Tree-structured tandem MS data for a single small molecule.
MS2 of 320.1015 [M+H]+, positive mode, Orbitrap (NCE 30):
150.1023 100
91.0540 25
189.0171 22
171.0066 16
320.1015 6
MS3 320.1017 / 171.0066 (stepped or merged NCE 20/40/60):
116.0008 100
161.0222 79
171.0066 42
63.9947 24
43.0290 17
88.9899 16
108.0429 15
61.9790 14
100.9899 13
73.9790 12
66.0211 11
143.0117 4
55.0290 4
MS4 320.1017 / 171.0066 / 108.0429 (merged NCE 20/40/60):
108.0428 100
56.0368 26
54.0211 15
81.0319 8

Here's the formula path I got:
C13H15ClN7O+, minus C8H11N3 gives C5H4ClN4O+, minus CClO gives C4H4N4+
formula: C13H14ClN7O
name: Benzamil
smiles: NC(=NCc1ccccc1)NC(=O)c1nc(Cl)c(N)nc1N
